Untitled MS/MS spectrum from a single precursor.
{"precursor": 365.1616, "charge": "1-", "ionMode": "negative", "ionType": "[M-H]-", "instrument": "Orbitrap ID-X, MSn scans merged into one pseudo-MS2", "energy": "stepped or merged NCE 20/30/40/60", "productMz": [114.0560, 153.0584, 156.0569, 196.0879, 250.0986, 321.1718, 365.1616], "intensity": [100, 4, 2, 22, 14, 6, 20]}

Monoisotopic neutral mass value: 366.1692. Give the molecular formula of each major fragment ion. 321.1718 C19H21N4O-; 250.0986 C15H12N3O-; 196.0879 C12H10N3-; 114.0560 C5H8NO2-. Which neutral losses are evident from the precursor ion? CO2 (carbon dioxide) to 321.1718. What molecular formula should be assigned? C20H22N4O3. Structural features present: carboxylic acid; amide; benzene ring; pyrrolidine; pyrazole; pyrimidine. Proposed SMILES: C(Cc1c(C)nc2c3ccccc3nn2c1C)C(=O)N1CCCC1C(=O)O.
